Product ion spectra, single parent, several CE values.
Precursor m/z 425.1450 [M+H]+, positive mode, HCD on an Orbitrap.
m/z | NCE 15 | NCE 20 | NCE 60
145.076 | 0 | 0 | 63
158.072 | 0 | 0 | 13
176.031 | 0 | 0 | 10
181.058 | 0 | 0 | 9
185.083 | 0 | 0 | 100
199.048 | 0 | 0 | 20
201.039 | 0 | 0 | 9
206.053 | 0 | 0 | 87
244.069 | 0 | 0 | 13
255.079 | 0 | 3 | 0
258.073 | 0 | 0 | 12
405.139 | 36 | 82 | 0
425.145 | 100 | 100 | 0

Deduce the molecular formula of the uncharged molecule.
C20H15F3N8
Propose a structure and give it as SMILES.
Cn1cc2cc(C(F)(F)c3nnc4ccc(-c5cnn(C6CC6)c5)nn34)c(F)cc2n1
Compound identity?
Bozitinib
